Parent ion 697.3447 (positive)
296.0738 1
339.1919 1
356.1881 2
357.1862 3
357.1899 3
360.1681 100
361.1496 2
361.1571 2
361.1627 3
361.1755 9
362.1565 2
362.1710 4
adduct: [2M+Na]+
neutral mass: 337.1790
formula: C20H23N3O2
precursor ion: C40H46N6NaO4+
instrument: Bruker timsTOF Pro 2
collision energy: 40 eV
ccs: 255.8
